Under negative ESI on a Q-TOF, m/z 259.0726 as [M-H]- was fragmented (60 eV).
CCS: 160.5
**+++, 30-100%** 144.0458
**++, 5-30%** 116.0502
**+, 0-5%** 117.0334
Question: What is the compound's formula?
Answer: C13H12N2O4
Question: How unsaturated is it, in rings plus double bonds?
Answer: 9
Question: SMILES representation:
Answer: O=C(O)CCNC(=O)c1cc2ccccc2c(=O)[nH]1
Question: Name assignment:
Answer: 3-[(1-oxo-1,2-dihydroisoquinolin-3-yl)formamido]propanoic acid
